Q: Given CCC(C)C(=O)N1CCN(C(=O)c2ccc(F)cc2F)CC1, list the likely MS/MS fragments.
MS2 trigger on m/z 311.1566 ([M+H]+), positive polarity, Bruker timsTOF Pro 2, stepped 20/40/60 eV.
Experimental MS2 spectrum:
strong (>30%): 141.015 [C7H3F2O+] 227.100 [C11H13F2N2O+]
medium (5-30%): 113.020 [C6H3F2+] 184.058 [C9H8F2NO+] 311.157 [C16H21F2N2O2+]
weak (<5%): 85.065 [C5H9O+]
Collision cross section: 173.3
